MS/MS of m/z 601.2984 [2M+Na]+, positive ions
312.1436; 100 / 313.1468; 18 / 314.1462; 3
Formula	C14H19N5O2
Fragments	312.1436 C14H19N5NaO2+
Instrument	Bruker timsTOF Pro 2
Collision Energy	20 eV
Ccs	245.6
